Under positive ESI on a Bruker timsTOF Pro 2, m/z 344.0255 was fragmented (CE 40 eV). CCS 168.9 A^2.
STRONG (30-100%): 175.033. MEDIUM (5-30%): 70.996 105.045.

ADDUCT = [M+H]+
FORMULA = C12H8F3N5S2
FRAGMENTS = 175.033 C9H7N2S+
NAME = N-{[2-(pyridin-2-yl)-1,3-thiazol-4-yl]methyl}-5-(trifluoromethyl)-1,3,4-thiadiazol-2-amine
SMILES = FC(F)(F)c1nnc(NCc2csc(-c3ccccn3)n2)s1
